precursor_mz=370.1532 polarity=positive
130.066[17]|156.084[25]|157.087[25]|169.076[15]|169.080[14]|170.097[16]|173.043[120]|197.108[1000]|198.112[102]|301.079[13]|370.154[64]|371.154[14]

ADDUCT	[M+Na]+
FORMULA	C21H21N3O2
PRECURSOR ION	C21H21N3NaO2+
SMILES	c1ccc(-n2nc(COc3ccccc3NC(C)=O)c3c2CCC3)cc1
INSTRUMENT	Bruker timsTOF Pro 2
COLLISION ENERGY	40 eV
CCS	189.7
